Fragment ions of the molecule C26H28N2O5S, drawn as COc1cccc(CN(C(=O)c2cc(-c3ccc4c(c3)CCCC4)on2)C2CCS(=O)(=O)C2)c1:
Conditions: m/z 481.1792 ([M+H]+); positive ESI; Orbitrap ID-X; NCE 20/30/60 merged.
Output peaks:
n,Product m/z,Intensity %,assignment
1,91.0538,18.3,C7H7+
2,95.0487,3.6,C6H7O+
3,121.0644,100.0,C8H9O+
4,159.0803,6.2,C11H11O+
